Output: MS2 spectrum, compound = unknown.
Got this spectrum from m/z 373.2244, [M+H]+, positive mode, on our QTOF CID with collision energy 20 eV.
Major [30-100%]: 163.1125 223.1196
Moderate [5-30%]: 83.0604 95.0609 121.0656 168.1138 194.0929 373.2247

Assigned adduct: [M+H]+. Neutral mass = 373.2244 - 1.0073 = 372.2171 Da.
With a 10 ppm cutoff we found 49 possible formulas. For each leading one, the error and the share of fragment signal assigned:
C17H29FN4O4 -0.4 ppm, 100%
C13H28N10OS +0.8 ppm, 100%
C20H28N4O3 +2.6 ppm, 100%
Result: C20H28N4O3 (+2.6 ppm, RDBE 9). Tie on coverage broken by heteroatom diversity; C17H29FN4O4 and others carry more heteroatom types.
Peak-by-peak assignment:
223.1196 C10H15N4O2+, loss of C10H14O
194.0929 C9H12N3O2+, loss of C11H17NO
168.1138 C8H14N3O+, loss of C12H15NO2
163.1125 C11H15O+, loss of C9H14N4O2
121.0656 C8H9O+, loss of C12H20N4O2
95.0609 C5H7N2+, loss of C15H22N2O3
83.0604 C4H7N2+, loss of C16H22N2O3
Name: 2-(1-methyl-1H-pyrazol-4-yl)-N-[(2-methyl-4-propoxyphenyl)methyl]morpholine-4-carboxamide; Formula: C20H28N4O3; SMILES: CCCOc1ccc(CNC(=O)N2CCOC(c3cnn(C)c3)C2)c(C)c1
